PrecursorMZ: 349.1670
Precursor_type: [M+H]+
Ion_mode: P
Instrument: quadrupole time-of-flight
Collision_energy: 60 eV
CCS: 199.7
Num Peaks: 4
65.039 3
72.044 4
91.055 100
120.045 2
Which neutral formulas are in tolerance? C10H27ClFN6O2P (-2.4 ppm), C20H20N4O2 (+3.2 ppm), C12H21F5N4O2 (+3.6 ppm), C16H26ClFN2O3 (-5.4 ppm), C25H20N2 (-8.4 ppm); 59 CHNOPSFCl formulas within 10 ppm. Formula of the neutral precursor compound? C20H20N4O2. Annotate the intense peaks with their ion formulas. 91.055 C7H7+, 72.044 C3H6NO+. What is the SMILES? CN(C)C(=O)c1ccc(NC(=O)c2cnn(Cc3ccccc3)c2)cc1.
